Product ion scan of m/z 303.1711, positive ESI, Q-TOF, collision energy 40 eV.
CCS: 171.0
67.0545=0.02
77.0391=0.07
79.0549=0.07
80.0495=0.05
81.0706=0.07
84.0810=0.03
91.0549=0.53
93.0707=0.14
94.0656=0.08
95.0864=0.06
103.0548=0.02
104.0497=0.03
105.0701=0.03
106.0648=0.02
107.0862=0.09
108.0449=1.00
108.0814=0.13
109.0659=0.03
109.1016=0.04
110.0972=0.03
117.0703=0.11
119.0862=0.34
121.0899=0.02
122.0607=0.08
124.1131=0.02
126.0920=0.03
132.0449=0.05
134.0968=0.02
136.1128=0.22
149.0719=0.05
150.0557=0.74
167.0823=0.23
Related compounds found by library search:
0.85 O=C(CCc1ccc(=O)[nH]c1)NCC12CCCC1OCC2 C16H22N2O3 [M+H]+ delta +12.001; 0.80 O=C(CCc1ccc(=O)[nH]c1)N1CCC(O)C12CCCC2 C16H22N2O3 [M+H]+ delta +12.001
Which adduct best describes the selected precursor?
[M+H]+
Formula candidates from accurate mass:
C12H25F3N2OS (-0.5 ppm), C17H22N2O3 (+2.6 ppm), C14H26ClF3O (+4.6 ppm), C17H22F4 (-6.4 ppm); 21 CHNOPSFCl formulas within 10 ppm
Molecular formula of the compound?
C17H22N2O3
Write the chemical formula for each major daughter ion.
167.0823 C8H11N2O2+; 150.0557 C8H8NO2+; 119.0862 C9H11+; 108.0449 C6H6NO+; 91.0549 C7H7+
Molecular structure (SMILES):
O=C(CCc1ccc(=O)[nH]c1)NCC12CC1COC21CCC1
